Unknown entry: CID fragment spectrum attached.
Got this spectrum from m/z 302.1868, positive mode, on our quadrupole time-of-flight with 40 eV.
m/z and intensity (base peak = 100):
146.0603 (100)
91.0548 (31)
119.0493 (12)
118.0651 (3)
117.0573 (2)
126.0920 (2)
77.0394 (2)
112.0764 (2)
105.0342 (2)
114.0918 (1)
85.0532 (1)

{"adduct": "[M+H]+", "formula": "C17H23N3O2", "smiles": "COc1ccc(CNCC2CN(C3CC3)CCO2)cc1C#N"}
